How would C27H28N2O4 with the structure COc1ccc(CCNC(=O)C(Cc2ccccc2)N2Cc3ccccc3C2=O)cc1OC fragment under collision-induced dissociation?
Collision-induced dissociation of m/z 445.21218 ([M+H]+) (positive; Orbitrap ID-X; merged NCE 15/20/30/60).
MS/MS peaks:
91.05376 <8> 105.06940 <8> 130.06471 <4> 134.05965 <7> 158.05972 <7> 218.09637 <6> 236.10679 <100> 264.10136 <23>
